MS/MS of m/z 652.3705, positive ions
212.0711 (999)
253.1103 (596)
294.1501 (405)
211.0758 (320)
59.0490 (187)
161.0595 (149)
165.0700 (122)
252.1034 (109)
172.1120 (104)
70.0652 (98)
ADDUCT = [M+H]+
NEUTRAL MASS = 651.3619
FORMULA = C34H53NO11
PRECURSOR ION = C34H54NO11+
FRAGMENTS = 294.1501 C19H20NO2+; 253.1103 C16H15NO2+; 252.1034 C16H14NO2+; 212.0711 C13H10NO2+; 211.0758 C14H11O2+; 161.0595 C10H9O2+; 70.0652 C4H8N+; 59.0490 C3H7O+
SMILES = C=CCN1CCC23c4c5ccc(O)c4OC2C(OCCOCCOCCOCCOCCOCCOCCOC)CCC3(O)C1C5
NAME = Naloxegol
INSTRUMENT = Orbitrap ID-X
COLLISION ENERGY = NCE 60
